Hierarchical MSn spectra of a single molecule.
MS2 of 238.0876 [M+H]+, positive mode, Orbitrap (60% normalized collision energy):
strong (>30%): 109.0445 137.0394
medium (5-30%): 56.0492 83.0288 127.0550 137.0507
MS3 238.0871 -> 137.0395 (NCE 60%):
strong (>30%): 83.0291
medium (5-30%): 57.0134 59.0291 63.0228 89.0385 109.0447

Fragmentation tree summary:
C12H13FNO3+ -(C4H7NO2)-> C8H6FO+
Formula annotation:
C12H12FNO3
Assigned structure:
Cc1cc(F)cc(C(=O)NC2(C(=O)O)CC2)c1
